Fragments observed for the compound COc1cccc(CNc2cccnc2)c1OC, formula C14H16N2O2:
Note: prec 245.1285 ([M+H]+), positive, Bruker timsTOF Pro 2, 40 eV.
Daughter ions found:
strong (>30%): 95.061 [C5H7N2+] 135.045 [C8H7O2+] 136.053 [C8H8O2+]
medium (5-30%): 79.042 [C5H5N+] 91.055 [C7H7+] 94.053 [C5H6N2+] 152.071 [C8H10NO2+] 187.087 [C11H11N2O+]
Collision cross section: 157.5
